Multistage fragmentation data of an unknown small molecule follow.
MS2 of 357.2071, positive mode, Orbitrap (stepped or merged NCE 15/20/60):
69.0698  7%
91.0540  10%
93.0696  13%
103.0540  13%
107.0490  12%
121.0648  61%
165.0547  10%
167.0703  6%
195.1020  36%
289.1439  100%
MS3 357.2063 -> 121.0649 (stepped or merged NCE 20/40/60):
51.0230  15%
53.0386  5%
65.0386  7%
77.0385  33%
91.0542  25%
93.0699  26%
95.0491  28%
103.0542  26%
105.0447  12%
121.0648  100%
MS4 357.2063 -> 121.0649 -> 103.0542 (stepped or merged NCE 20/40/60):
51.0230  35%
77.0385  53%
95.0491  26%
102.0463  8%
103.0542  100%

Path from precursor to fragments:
C22H29O4+ -(C14H20O3)-> C8H9O+ -(H2O)-> C8H7+
ADDUCT: [M+H]+
FORMULA: C22H28O4
CLASS: Stilbenes
SMILES: COc1cc(CCc2ccc(OCC=C(C)C)cc2)cc(OC)c1OC
